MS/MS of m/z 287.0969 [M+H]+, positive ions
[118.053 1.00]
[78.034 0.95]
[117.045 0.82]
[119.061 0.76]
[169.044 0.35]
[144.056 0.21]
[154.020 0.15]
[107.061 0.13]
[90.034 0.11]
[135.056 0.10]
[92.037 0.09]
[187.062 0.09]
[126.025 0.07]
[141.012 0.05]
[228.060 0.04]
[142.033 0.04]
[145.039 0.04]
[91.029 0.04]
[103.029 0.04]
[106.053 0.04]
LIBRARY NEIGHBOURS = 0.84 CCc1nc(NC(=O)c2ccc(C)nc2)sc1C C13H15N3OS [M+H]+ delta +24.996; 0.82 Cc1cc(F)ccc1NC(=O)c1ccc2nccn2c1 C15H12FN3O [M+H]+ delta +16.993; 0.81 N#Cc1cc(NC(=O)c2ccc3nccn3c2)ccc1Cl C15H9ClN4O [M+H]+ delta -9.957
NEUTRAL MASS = 286.0888
CANDIDATE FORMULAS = C14H14N4OS (+2.8 ppm), C11H12F2N4O3 (+6.6 ppm), C9H20FN2O3PS (-7.0 ppm); 38 CHNOPSFCl formulas within 10 ppm
FORMULA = C14H14N4OS
SMILES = CCc1nc(NC(=O)c2ccc3nccn3c2)sc1C
INSTRUMENT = Bruker timsTOF Pro 2
COLLISION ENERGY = 60 eV
CCS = 169.7
